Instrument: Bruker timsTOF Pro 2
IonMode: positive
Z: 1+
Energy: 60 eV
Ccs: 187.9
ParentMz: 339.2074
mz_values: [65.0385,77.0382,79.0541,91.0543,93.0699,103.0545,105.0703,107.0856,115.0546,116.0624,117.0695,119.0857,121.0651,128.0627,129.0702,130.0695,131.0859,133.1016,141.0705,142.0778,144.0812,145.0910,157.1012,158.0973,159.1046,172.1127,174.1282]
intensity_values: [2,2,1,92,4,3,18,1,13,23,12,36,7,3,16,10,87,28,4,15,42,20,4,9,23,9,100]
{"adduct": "[M+H]+", "neutral_mass": "338.1994", "precursor_ion": "C21H27N2O2+", "fragments": "174.1282 C12H16N+; 159.1046 C11H13N+; 144.0812 C10H10N+; 133.1016 C10H13+; 131.0859 C10H11+; 119.0857 C9H11+; 116.0624 C9H8+; 91.0543 C7H7+", "diagnostic_ions": "91.0543 = benzyl/tropylium", "formula": "C21H26N2O2", "rdbe": "10", "groups": "amide, methoxy, tertiary amine, benzene ring", "smiles": "c1cccc(OC)c1CNC(=O)C(C)N1CCc2cc(C)ccc2C1"}
